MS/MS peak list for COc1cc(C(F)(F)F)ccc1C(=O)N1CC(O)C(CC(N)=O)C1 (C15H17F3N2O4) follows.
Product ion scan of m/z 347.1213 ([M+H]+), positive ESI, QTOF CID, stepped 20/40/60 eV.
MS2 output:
HIGH: 203.032. MID: 145.026, 347.122, 160.014, 127.087, 127.036. LOW: 68.050, 173.030, 188.009, 132.019.
